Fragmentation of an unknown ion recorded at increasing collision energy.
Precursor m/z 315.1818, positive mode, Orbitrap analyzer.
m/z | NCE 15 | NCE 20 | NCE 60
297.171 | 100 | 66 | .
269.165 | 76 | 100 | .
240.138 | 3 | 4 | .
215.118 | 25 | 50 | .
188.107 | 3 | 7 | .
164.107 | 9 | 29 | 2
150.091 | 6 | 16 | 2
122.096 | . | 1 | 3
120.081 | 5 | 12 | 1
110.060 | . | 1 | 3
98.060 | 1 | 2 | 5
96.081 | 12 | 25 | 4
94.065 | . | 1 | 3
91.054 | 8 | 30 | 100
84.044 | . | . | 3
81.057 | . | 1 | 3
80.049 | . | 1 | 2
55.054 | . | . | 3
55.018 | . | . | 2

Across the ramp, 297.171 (C17H21N4O+) is the base peak at the low end and 91.054 (C7H7+) at the high end.
Q: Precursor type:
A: [M+H]+
Q: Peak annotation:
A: 297.171 C17H21N4O+, 164.107 C10H14NO+, 150.091 C9H12NO+, 120.081 C8H10N+, 96.081 C6H10N+, 91.054 C7H7+
Q: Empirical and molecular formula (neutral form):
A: C17H22N4O2
Q: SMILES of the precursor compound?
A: CC(C)(O)c1cn(CC2CC(=O)N(Cc3ccccc3)C2)nn1
